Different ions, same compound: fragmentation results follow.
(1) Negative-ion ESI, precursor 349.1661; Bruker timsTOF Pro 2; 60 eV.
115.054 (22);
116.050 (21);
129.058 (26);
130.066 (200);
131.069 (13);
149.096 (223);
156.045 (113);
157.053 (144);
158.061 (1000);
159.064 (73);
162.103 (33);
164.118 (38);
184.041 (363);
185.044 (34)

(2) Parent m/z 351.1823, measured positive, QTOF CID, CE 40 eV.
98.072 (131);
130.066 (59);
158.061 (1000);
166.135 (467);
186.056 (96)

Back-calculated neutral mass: 350.1734 from 349.1661 as [M-H]-, 350.1750 from 351.1823 as [M+H]+.
Question: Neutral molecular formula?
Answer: C20H22N4O2
Question: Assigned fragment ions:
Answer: from the [M+H]+ precursor, 186.056 C11H8NO2+, 166.135 C9H16N3+, 158.061 C10H8NO+, 130.066 C9H8N+, 98.072 C4H8N3+
Question: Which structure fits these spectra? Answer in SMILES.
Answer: C(C(=O)Nc1cc(C2CCCC2)nn1C)c1cc2ccccc2[nH]c1=O
